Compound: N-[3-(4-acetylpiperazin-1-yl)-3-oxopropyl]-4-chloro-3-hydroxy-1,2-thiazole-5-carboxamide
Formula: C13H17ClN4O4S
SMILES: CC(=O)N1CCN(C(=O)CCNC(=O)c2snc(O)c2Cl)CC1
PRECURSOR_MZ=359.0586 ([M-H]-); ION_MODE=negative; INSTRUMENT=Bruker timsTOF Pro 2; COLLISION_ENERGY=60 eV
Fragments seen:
strong (>30%): 176.9536 [C4H2ClN2O2S-] 123.9858 90.9408
medium (5-30%): 133.9462 [C3HClNOS-] 132.9394 [C3ClNOS-] 97.9688 [C3NOS-] 95.9910 69.9749 [C2NS-]
weak (<5%): 132.0465 127.0888 [C6H11N2O-] 74.9737
Ion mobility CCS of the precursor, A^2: 174.8
